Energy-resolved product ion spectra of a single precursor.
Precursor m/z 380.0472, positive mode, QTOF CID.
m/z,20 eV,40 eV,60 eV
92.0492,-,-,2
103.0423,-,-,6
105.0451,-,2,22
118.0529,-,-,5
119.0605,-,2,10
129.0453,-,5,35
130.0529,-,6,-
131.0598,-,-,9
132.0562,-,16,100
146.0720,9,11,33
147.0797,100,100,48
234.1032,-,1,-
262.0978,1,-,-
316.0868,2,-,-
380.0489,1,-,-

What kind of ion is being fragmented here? [M+H]+. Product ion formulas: 146.0720 C8H8N3+; 132.0562 C7H6N3+; 129.0453 C8H5N2+; 119.0605 C7H7N2+. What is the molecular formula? C16H14ClN3O4S. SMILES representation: CNc1ccc(C#N)cc1NS(=O)(=O)c1cc(C(=O)O)cc(C)c1Cl.
